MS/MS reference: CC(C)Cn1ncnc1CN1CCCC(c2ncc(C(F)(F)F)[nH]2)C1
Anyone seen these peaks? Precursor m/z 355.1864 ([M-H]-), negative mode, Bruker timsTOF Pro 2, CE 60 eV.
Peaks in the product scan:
87.9998;5
97.0768;17
129.0460;3 "C8H5N2-"
141.0278;4 "C6H3F2N2-"
142.0360;3
148.0258;9 "C5H3F3N2-"
161.0334;100 "C6H4F3N2-"
170.0733;2
173.0199;3
174.0408;15 "C7H5F3N2-"
186.0286;4
188.0529;2
203.0804;5 "C9H10F3N2-"
214.0590;2
216.0755;8 "C9H9F3N3-"
218.0900;6 "C9H11F3N3-"
230.0935;7 "C10H11F3N3-"
